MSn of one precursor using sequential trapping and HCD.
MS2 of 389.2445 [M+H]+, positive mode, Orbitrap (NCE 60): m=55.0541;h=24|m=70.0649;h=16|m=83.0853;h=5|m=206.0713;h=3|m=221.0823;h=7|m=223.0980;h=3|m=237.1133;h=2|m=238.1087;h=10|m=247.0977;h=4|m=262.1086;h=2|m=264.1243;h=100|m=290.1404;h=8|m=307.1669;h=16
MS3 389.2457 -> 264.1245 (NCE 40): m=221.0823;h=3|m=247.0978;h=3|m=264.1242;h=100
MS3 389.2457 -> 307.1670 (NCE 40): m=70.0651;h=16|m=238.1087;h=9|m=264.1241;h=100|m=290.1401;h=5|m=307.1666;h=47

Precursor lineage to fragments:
C23H29N6+ -(C8H15N)-> C15H14N5+
C23H29N6+ -(C6H10)-> C17H19N6+
Q: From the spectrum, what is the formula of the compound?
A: C23H28N6
Q: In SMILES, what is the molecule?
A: c1cc2c(N3CCNCC3)nc(-c3ccnc(NC4CCCCC4)c3)cc2cn1
